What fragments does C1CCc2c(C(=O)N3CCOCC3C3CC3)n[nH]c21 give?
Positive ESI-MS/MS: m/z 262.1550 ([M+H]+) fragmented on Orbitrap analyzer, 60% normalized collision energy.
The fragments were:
mass_to_charge = [45.034, 79.054, 95.049, 106.040, 124.051, 134.071, 135.055, 153.066, 178.098];
intensity = [8, 2, 5, 8, 4, 100, 21, 50, 9];
ion = ["C2H5O+", "C6H7+", "C6H7O+", "C5H4N3+", "C5H6N3O+", "C7H8N3+", "C7H7N2O+", "", "C9H12N3O+"]
